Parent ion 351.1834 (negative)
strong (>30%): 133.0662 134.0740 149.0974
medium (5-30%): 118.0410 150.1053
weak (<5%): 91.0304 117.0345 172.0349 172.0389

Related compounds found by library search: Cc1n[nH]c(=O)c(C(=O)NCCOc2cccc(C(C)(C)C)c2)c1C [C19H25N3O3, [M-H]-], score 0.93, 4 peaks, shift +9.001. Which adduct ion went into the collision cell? [M-H]-. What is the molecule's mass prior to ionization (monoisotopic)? 352.1899. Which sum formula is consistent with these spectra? C20H24N4O2. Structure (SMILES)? CC(Oc1cccc(C(C)(C)C)c1)C(=O)NCc1nnc2ccccn12. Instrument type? Bruker timsTOF Pro 2. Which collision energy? 60 eV. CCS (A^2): 184.5.
